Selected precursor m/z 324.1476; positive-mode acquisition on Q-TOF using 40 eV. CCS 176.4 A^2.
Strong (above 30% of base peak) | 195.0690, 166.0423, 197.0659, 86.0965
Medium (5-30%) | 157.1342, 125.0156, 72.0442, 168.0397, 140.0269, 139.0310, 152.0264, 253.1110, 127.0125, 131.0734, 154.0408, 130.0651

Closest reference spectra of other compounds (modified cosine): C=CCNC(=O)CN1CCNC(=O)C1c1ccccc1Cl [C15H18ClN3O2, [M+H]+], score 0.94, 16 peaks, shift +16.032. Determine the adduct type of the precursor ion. [M+H]+. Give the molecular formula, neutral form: C16H22ClN3O2. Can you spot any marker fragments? 125.0156 = chlorobenzyl. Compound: 2-[2-(2-chlorophenyl)-3-oxopiperazin-1-yl]-N-(2-methylpropyl)acetamide. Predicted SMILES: CC(C)CNC(=O)CN1CCNC(=O)C1c1ccccc1Cl.
